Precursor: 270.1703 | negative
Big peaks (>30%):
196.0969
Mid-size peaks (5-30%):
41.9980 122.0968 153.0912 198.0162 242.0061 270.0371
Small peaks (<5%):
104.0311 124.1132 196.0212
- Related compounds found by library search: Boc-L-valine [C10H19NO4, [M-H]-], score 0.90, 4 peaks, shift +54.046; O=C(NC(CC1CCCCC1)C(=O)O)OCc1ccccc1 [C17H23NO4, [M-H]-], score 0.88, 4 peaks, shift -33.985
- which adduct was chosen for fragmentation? [M-H]-
- Formula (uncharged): C14H25NO4
- MS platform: Orbitrap ID-X
- CE: NCE 30
